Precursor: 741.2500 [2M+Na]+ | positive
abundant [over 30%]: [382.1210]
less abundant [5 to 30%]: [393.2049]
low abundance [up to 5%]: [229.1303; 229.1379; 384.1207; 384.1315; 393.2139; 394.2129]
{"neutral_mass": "359.1304", "formula": "C18H21N3O3S", "rdbe": "10", "instrument": "Bruker timsTOF Pro 2", "collision_energy": "40 eV", "ccs": "271.4"}
